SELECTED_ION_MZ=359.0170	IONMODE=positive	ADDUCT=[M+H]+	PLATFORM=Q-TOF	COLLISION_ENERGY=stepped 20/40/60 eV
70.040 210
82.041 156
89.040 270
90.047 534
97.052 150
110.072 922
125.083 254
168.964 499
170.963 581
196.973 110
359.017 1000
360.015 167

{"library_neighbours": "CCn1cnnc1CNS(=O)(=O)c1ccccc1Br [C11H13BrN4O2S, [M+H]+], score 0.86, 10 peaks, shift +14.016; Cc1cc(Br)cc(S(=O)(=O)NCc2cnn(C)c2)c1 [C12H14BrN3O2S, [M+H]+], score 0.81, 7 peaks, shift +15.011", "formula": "C12H15BrN4O2S", "fragments": "168.964 C7H6Br+, 125.083 C5H9N4+, 110.072 C5H8N3+, 90.047 C7H6+, 89.040 C7H5+", "rdbe": "7", "name": "2-bromo-N-[(4-ethyl-4H-1,2,4-triazol-3-yl)methyl]-4-methylbenzene-1-sulfonamide", "smiles": "Cc1ccc(S(=O)(=O)NCc2nncn2CC)c(Br)c1"}
